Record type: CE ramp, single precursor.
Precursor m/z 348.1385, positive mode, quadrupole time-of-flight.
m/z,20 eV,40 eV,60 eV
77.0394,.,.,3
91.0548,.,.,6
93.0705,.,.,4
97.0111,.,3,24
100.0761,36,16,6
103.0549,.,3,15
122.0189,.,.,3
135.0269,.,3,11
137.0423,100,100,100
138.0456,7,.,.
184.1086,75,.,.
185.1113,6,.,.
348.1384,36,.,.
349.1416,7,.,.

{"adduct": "[M+H]+", "formula": "C17H21N3O3S", "smiles": "COC1CC(c2nc(C)no2)N(C(=O)C2CCCc3sccc32)C1"}
